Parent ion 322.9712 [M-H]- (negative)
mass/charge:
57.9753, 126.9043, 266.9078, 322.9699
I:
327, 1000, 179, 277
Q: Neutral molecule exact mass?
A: 323.9793
Q: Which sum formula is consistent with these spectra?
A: C9H13IN2OS
Q: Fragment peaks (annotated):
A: 266.9078 C5H4IN2OS-, 126.9043 I-
Q: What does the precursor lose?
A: C4H8 (butene) to 266.9078
Q: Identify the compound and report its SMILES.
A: CCCCSc1nc(=O)c(I)c(C)[nH]1
Q: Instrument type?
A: Orbitrap ID-X, MSn scans merged into one pseudo-MS2
Q: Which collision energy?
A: merged NCE 20/30/40/60
